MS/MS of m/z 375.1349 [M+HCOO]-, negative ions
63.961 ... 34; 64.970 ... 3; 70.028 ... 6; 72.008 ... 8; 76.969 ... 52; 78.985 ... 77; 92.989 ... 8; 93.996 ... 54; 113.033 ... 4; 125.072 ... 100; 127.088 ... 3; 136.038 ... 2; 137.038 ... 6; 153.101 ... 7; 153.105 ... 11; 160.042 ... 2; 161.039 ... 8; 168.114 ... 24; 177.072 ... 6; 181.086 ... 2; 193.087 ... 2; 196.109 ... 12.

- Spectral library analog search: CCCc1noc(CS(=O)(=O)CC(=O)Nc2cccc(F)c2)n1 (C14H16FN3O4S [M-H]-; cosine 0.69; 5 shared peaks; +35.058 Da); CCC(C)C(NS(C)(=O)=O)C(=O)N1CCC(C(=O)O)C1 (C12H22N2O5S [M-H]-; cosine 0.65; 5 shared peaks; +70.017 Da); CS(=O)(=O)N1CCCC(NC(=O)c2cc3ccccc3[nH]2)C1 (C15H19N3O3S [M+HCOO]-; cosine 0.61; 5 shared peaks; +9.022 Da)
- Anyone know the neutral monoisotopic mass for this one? 330.1362
- Candidate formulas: C14H28Cl2O4 (+0.7 ppm), C13H22N4O4S (+1.6 ppm), C16H18F4N2O (+3.5 ppm); 58 CHNOPSFCl formulas within 10 ppm
- So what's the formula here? C13H22N4O4S
- Note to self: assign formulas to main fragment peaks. 125.072 C6H9N2O-, 93.996 CH4NO2S-, 78.985 CH3O2S-, 76.969 CHO2S-, 63.961 O2S-
- Total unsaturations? 5
- Compound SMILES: CCc1noc(C)c1NC(=O)NC1CCCN(S(C)(=O)=O)C1
- Chemical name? 3-(3-ethyl-5-methyl-1,2-oxazol-4-yl)-1-(1-methanesulfonylpiperidin-3-yl)urea
- Instrument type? Bruker timsTOF Pro 2
- Collision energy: 60 eV
- Collision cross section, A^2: 196.5
